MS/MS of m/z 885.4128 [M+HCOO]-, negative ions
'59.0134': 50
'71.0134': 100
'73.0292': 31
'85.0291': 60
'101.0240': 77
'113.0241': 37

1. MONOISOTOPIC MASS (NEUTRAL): 840.4144
2. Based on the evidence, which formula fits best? C42H64O17
3. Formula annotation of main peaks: 113.0241 C5H5O3-; 101.0240 C4H5O3-; 85.0291 C4H5O2-; 71.0134 C3H3O2-; 59.0134 C2H3O2-
4. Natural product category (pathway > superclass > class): Terpenoids / Steroids / Cardenolides
5. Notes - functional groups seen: lactone; ketone; alcohol; methoxy; glycoside
6. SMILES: COC1CC(OC2CCC3(C)C(CCC45CCC(C6=CC(=O)OC6)C(C)(CCC43)C5=O)C2)OC(C)C1OC1OC(COC2OC(CO)C(O)C(O)C2O)C(O)C(O)C1O
7. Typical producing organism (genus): Nerium
8. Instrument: Orbitrap ID-X
9. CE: NCE 60%
